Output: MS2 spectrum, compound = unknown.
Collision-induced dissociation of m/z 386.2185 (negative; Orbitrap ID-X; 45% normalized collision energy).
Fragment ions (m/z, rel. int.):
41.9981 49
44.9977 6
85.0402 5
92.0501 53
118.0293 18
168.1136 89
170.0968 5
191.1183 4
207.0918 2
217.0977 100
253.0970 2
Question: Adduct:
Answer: [M-H]-
Question: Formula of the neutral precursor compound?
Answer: C20H29N5O3
Question: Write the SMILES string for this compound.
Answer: CC(C)(C)NC(=O)c1cccc(NC(=O)N2CCC(N3CCNC3=O)CC2)c1
